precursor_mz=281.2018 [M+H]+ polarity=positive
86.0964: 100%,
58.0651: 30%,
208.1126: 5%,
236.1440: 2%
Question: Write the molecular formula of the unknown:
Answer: C19H24N2
Question: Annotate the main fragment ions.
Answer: 208.1126 C15H14N+; 86.0964 C5H12N+; 58.0651 C3H8N+
Question: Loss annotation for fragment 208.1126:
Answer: C4H11N
Question: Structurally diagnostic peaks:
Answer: 58.0651 = dimethyliminium
Question: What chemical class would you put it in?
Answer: Dibenzazepines
Question: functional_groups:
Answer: tertiary amine; aniline nitrogen; benzene ring
Question: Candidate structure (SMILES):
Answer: CN(C)CCCN1c2ccccc2CCc2ccccc21
Question: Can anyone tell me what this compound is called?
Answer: imipramine
Question: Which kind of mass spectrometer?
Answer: Orbitrap ID-X
Question: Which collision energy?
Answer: NCE 30%
